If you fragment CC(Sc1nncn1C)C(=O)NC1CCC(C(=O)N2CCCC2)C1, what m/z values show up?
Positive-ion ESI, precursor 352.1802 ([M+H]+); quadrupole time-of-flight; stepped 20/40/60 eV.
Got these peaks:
>30%: [142.044 [C5H8N3S+]	170.039 [C6H8N3OS+]	352.181 [C16H26N5O2S+]]
5-30%: [72.081 [C4H10N+]	98.060 [C5H8NO+]	112.076 [C6H10NO+]	138.092 [C8H12NO+]	166.087 [C9H12NO2+]	166.123 [C10H16NO+]	172.036	183.150 [C10H19N2O+]	209.165 [C12H21N2O+]	269.132 [C13H21N2O2S+]]
<5%: [67.055 [C5H7+]	84.056 [C3H6N3+]	94.066 [C6H8N+]	110.097 [C7H12N+]	193.134 [C11H17N2O+]	198.059 [C9H12NO2S+]	281.107 [C12H17N4O2S+]]
Ion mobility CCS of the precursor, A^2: 188.2
